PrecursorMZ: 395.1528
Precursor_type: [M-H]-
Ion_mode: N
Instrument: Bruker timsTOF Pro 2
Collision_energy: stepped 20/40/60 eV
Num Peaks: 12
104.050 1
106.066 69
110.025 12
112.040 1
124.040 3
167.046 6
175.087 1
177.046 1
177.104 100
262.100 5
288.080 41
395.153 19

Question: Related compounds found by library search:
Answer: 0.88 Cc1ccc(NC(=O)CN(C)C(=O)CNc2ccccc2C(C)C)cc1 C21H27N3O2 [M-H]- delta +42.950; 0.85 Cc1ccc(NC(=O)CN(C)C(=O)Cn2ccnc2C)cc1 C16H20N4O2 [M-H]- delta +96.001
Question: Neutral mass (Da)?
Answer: 396.1598
Question: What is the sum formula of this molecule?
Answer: C21H21FN4O3
Question: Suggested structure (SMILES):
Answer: Cc1ccc(NC(=O)CN(C)C(=O)CCc2nc(-c3ccc(F)cc3)no2)cc1
